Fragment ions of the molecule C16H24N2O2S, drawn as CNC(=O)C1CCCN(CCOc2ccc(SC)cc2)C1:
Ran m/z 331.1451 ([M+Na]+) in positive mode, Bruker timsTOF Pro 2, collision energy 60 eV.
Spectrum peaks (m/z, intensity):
69.0705 96
84.0810 999
95.0230 790
109.0450 93
111.0921 111
137.0710 229
150.1133 82
CCS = 183.7
